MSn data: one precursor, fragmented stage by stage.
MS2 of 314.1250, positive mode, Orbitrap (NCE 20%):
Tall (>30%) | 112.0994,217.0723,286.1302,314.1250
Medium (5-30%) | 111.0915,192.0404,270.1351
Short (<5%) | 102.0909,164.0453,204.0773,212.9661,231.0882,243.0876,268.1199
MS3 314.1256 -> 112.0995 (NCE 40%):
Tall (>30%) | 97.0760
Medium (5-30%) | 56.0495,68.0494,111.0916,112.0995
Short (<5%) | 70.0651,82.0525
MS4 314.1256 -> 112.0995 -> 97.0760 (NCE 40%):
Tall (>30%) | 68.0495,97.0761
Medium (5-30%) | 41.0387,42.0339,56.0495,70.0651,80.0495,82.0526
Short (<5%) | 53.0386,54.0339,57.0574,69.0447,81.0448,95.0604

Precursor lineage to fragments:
C15H16N5O3+ -(C9H4N3O3)-> C6H12N2+ -(CH3)-> C5H9N2+
Adduct: [M+H]+
Formula: C15H15N5O3
Smiles: O=C(c1cc2c(=O)nc[nH]c2cn1)N1CCN(C2CC2)C(=O)C1
